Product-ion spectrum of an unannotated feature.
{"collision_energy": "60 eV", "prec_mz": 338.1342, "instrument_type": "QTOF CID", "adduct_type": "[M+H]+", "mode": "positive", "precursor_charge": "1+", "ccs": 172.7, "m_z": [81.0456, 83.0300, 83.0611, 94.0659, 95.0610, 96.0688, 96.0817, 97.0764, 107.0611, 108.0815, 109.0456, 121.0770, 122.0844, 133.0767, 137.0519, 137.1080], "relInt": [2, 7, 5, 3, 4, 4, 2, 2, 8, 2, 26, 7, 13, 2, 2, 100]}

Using [M+H]+, the arithmetic 338.1342 - 1.0073 gives 337.1269 Da for M.
Taking C16H20FN3O2S from the 59 candidates at 10 ppm (+2.7 ppm error, RDBE 8).
What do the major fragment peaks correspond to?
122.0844 C7H10N2+, loss of C9H11FNO2S
109.0456 C7H6F+, loss of C9H15N3O2S; fluorobenzyl
96.0688 C5H8N2+, loss of C11H13FNO2S
83.0611 C4H7N2+, loss of C12H14FNO2S
Compound: Cc1cccc(F)c1S(=O)(=O)N1CC(C)(C)C1c1nccn1C; Formula: C16H20FN3O2S
